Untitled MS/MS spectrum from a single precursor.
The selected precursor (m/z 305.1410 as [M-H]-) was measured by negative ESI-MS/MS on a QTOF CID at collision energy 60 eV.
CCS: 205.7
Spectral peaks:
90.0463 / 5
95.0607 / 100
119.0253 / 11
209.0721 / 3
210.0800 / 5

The [M-H]- assignment implies a neutral mass of 305.1410 + 1.0073 = 306.1483 Da.
Taking C18H18N4O from the 27 candidates at 10 ppm (+0.7 ppm error, RDBE 12).
So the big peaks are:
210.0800 C13H10N2O-, loss of C5H7N2
119.0253 C6H3N2O-, loss of C12H14N2
95.0607 C5H7N2-, loss of C13H10N2O
90.0463 C7H6-, loss of C11H11N4O
Substructures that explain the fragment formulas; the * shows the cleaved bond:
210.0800 *Cc1ccc(C(=O)Nc2cccnc2)cc1
119.0253 *C(=O)Nc1cccnc1
95.0607 *n1nc(C)cc1C
90.0463 *Cc1ccc(*)cc1
These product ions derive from Cc1cc(C)n(Cc2ccc(C(=O)Nc3cccnc3)cc2)n1, molecular formula C18H18N4O.
